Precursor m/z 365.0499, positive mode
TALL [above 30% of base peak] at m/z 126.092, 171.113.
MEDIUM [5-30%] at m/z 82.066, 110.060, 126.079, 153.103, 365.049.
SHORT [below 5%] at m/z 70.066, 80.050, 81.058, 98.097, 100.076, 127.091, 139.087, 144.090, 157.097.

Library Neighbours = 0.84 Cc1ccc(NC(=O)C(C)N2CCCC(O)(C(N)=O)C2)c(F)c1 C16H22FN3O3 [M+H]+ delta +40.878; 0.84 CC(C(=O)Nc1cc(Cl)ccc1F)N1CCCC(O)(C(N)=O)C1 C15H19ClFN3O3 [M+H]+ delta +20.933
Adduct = [M+H]+
Formula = C14H18Cl2N2O3S
Fragments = 171.113 C8H15N2O2+, 126.092 C7H12NO+, 126.079 C6H10N2O+
Name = 1-[2-(2,5-dichlorobenzenesulfinyl)ethyl]-3-hydroxypiperidine-3-carboxamide
Smiles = Clc1ccc(Cl)cc1[S+]([O-])CCN1CCCC(O)(C(N)=O)C1
Instrument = Bruker timsTOF Pro 2
Collision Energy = 20/40/60 eV combined
Ccs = 175.9
